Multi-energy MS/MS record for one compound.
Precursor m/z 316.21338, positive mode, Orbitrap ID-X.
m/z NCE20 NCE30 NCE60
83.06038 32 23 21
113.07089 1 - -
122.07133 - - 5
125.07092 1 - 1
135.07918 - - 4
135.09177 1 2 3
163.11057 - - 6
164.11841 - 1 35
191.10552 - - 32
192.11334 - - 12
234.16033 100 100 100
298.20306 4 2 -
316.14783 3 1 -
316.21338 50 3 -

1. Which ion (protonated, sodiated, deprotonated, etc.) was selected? [M+H]+
2. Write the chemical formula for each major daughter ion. 234.16033 C13H20N3O+; 192.11334 C10H14N3O+; 191.10552 C10H13N3O+; 164.11841 C9H14N3+; 83.06038 C4H7N2+
3. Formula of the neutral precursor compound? C17H25N5O
4. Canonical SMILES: c1cn(C)c(C2(O)CCN(c3cc(CC(C)C)ncn3)CC2)n1
